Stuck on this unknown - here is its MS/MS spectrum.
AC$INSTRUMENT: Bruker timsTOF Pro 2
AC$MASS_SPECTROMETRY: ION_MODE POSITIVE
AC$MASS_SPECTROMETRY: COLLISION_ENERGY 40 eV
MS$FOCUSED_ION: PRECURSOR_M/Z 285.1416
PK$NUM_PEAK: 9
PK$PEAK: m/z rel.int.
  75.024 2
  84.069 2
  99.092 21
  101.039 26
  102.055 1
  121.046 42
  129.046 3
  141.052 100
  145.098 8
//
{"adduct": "[M+H]+", "formula": "C14H18F2N2O2", "smiles": "Fc1ccc(C(C)N2CCN(CC(=O)O)CC2)c(F)c1"}
